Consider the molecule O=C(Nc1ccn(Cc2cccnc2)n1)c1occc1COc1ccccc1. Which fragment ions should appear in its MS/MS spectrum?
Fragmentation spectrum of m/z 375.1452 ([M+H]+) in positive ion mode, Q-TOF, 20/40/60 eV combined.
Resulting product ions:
m/z,Rel. Int.
92.051,0.72
107.050,0.02
172.077,0.05
175.099,0.03
201.055,0.03
201.078,0.06
281.105,1.00
357.136,0.05
375.147,0.31
CCS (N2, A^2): 181.4
